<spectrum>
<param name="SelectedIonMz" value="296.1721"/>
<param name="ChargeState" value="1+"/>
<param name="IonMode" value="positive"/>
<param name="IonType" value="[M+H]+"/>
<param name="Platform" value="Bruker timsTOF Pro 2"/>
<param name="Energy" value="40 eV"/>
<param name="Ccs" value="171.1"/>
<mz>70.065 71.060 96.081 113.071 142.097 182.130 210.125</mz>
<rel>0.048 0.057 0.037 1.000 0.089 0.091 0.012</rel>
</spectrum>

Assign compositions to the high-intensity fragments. 182.130 C9H16N3O+; 142.097 C6H12N3O+; 113.071 C5H9N2O+; 71.060 C3H7N2+; 70.065 C4H8N+
Which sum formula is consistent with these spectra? C13H21N5O3
Sum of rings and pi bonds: 6
Which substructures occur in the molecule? alcohol, tertiary amine, urea, pyrrolidine, pyrazole
SMILES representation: Cn1cc(OC2CN(CCN3CCNC3=O)CC2O)cn1
